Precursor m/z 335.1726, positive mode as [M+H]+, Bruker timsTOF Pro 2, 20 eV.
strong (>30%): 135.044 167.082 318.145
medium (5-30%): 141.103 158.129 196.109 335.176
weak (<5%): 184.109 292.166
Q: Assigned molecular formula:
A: C16H22N4O4
Q: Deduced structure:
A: NC(=O)NCC1CCCN(C(=O)NCc2ccc3c(c2)OCO3)C1
Q: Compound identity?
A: N-[(1,3-dioxaindan-5-yl)methyl]-3-[(carbamoylamino)methyl]piperidine-1-carboxamide
